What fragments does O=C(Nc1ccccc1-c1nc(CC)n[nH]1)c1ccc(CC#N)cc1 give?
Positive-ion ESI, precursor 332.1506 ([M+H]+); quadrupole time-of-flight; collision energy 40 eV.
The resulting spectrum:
m/z 144.0449 | rel 100 / m/z 116.0499 | rel 42 / m/z 89.0389 | rel 7 / m/z 286.1096 | rel 6 / m/z 314.1409 | rel 5 / m/z 244.0875 | rel 4 / m/z 287.1301 | rel 3
